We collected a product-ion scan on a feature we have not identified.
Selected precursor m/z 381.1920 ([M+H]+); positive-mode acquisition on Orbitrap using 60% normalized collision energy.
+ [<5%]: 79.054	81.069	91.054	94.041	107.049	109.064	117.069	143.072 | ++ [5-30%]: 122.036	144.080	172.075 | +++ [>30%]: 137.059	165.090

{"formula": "C21H24N4O3", "smiles": "CCOc1cc(CNC(=O)c2cn(-c3ccc(C)c(C)c3)nn2)ccc1OC", "name": "1-(3,4-dimethylphenyl)-N-(3-ethoxy-4-methoxybenzyl)-1H-1,2,3-triazole-4-carboxamide"}
